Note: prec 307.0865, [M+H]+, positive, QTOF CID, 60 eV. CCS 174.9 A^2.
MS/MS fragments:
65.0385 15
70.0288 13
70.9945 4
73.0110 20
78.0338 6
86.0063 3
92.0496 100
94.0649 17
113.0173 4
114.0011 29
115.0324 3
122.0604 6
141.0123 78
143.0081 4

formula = C13H14N4O3S
smiles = COc1ncccc1CNC(=O)C(=O)Nc1nc(C)cs1
